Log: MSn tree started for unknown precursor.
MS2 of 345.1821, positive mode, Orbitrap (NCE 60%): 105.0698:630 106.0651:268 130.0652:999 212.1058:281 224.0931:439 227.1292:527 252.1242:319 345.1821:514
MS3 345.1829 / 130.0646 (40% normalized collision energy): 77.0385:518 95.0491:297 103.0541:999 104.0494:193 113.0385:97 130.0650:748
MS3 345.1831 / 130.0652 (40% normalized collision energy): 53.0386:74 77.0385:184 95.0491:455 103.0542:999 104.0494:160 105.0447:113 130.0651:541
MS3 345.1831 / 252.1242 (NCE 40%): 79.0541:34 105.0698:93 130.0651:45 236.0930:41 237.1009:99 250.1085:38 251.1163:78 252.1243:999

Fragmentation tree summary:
C20H21N6+, minus C6H7N gives C14H14N5+
adduct: [M+H]+
formula: C20H20N6
smiles: Cc1ccc(Nc2nc(Nc3ccccc3)nc3c2cnn3C)c(C)c1
